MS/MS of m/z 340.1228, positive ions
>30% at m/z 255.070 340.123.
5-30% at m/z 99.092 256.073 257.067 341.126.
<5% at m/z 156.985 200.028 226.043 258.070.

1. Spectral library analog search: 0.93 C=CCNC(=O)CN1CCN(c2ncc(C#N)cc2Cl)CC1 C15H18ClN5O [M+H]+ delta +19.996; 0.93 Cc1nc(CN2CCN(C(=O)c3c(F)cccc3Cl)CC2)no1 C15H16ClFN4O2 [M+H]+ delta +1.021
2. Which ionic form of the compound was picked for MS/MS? [M+H]+
3. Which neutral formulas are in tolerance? C16H19ClFN3O2 (+1.6 ppm), C11H22ClN5O3S (+6.9 ppm), C9H13F4N9O (-7.1 ppm), C13H23ClFN3O2S (-8.3 ppm); 63 CHNOPSFCl formulas within 10 ppm
4. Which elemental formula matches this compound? C16H19ClFN3O2
5. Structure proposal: O=C(CN1CCN(C(=O)c2cc(Cl)ccc2F)CC1)NC1CC1
6. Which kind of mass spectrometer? Bruker timsTOF Pro 2
7. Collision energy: 20 eV
8. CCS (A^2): 185.6
